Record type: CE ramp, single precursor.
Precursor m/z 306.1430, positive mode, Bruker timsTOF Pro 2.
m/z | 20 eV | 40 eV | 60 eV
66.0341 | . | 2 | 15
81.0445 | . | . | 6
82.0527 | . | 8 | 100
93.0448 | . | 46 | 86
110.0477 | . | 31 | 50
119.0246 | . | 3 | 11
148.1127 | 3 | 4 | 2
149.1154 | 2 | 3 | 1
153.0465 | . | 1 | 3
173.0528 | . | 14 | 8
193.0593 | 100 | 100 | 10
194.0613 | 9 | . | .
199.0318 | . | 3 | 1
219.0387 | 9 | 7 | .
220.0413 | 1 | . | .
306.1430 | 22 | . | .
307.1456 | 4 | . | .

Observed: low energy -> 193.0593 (C7H8F3N2O+) base peak; high energy -> 82.0527 (C4H6N2+) base peak.
Adduct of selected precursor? [M+H]+
State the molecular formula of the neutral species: C13H18F3N3O2
Inferred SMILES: CCC(CC)NC(=O)Nc1ccnc(OCC(F)(F)F)c1
